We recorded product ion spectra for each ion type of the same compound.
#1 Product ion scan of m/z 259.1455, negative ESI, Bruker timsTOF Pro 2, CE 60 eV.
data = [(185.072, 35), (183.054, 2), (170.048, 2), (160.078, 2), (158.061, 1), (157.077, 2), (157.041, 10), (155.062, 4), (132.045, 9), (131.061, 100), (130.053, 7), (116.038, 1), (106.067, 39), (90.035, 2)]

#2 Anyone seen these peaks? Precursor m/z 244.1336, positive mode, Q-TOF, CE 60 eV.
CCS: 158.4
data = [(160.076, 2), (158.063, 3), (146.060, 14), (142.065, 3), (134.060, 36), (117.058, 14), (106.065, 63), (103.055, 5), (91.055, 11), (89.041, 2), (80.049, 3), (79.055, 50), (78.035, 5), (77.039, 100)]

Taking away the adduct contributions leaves 260.1528 from 259.1455 as [M-H]-, 260.1529 from 244.1336 as [M+H-NH3]+.
FORMULA: C15H20N2O2
FRAGMENTS: from the [M+H-NH3]+ precursor, 146.060 C9H8NO+, 134.060 C8H8NO+, 106.065 C7H8N+, 79.055 C6H7+, 77.039 C6H5+
SMILES: Cc1cccc(NC(=O)C2CC(C)(C)C2)c1C(N)=O
